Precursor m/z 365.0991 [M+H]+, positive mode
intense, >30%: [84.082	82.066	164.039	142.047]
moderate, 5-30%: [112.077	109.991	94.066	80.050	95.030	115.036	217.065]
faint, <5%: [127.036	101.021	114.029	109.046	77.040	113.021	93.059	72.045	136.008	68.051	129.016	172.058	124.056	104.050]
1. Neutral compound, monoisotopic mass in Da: 364.0904
2. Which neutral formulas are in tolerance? C17H12N6O4 (-0.5 ppm), C12H12F4N6O3 (+3.1 ppm), C14H18F2N2O5S (+3.8 ppm); 136 CHNOPSFCl formulas within 10 ppm
3. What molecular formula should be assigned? C14H18F2N2O5S
4. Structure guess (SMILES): O=C(O)C1CCN(S(=O)(=O)NCCOc2ccc(F)cc2F)CC1
5. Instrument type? Bruker timsTOF Pro 2
6. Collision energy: 60 eV
7. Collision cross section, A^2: 173.1
